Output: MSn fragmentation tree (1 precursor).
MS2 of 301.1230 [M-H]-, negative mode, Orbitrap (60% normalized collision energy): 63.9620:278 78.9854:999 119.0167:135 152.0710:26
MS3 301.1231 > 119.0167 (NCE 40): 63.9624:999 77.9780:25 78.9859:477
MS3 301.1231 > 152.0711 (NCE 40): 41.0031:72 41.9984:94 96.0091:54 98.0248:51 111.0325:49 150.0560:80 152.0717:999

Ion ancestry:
C13H21N2O4S- -(C9H14N2O2)-> C4H7O2S-
C13H21N2O4S- -(C5H11NO2S)-> C8H10NO2-
Formula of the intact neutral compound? C13H22N2O4S
Compound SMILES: CC(=O)N1CCCCC1C(=O)NCC1(S(C)(=O)=O)CC1
